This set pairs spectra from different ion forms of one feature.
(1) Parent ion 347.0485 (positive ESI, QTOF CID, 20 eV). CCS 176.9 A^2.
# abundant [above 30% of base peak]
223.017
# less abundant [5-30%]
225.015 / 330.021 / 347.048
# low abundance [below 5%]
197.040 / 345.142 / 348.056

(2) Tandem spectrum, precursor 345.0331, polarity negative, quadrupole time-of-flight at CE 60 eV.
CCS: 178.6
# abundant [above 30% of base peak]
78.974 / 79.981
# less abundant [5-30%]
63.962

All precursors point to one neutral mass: 346.0412 from 347.0485 as [M+H]+, 346.0404 from 345.0331 as [M-H]-.
FORMULA	C11H14N4O5S2
FRAGMENTS	from the [M+H]+ precursor, 330.021 C11H12N3O5S2+, 223.017 C9H7N2O3S+
SMILES	CS(=O)(=O)c1nc(C(=O)NCCS(N)(=O)=O)c2ccccn12
NAME	3-methanesulfonyl-N-(2-sulfamoylethyl)imidazo[1,5-a]pyridine-1-carboxamide
